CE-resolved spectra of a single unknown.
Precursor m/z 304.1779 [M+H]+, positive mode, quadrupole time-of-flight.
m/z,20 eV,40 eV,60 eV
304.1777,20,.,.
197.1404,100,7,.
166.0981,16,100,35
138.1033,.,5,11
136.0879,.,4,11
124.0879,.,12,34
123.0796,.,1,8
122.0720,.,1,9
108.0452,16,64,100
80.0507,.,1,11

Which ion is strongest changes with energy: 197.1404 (C9H17N4O+) at the low end, 108.0452 (C6H6NO+) at the high end.
For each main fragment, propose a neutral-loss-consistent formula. 197.1404 C9H17N4O+; 166.0981 C8H12N3O+; 138.1033 C7H12N3+; 136.0879 C7H10N3+; 124.0879 C6H10N3+; 108.0452 C6H6NO+; 80.0507 C5H6N+
Predicted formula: C15H21N5O2
Suggested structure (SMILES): Cc1n[nH]c(C2CCOC2CN(C)C(=O)c2cc[nH]c2C)n1
